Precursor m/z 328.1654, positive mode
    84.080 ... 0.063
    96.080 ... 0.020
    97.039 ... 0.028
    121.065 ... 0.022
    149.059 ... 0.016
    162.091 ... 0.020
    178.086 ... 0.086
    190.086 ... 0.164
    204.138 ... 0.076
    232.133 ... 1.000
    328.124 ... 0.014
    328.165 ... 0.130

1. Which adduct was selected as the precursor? [M+H]+
2. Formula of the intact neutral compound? C18H21N3O3
3. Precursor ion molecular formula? C18H22N3O3+
4. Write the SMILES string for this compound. Cc1cccc(OCC(=O)N2CCC(Oc3cnccn3)CC2)c1
5. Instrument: Orbitrap ID-X
6. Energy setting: NCE 15%
